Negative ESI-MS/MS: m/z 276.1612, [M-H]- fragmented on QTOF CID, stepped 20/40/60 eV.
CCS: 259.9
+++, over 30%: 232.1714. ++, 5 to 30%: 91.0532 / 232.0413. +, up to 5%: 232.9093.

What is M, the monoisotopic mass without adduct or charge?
277.1678
Anyone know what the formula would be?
C16H23NO3
Double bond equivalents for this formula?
6
Structure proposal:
CCCC1(CO)CCN(C(C(=O)O)c2ccccc2)C1
